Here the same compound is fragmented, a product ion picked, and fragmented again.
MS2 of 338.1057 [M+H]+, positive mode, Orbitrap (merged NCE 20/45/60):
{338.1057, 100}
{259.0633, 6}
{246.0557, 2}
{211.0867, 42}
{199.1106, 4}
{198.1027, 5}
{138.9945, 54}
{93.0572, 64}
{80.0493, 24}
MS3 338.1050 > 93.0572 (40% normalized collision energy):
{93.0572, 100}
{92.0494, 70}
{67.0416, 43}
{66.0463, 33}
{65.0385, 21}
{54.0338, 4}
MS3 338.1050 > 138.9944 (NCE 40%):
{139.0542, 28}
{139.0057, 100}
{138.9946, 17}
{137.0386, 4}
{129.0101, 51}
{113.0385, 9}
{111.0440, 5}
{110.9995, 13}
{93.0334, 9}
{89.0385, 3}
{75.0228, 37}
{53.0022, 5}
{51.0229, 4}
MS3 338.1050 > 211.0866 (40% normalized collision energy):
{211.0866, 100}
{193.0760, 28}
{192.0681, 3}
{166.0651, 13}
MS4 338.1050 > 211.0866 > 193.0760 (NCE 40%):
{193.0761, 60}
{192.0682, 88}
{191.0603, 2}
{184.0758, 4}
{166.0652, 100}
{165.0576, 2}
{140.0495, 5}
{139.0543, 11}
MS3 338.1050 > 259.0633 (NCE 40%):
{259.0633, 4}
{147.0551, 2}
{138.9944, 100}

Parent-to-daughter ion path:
C19H17ClN3O+ -(C13H10ClN2O)-> C6H7N+
C19H17ClN3O+ -(C12H13N3)-> C7H4ClO+
C19H17ClN3O+ -(C6H6ClN)-> C13H11N2O+ -(H2O)-> C13H9N2+
C19H17ClN3O+ -(C5H5N)-> C14H12ClN2O+
formula	C19H16ClN3O
smiles	O=C(Nc1cccc(NCc2ccncc2)c1)c1ccccc1Cl
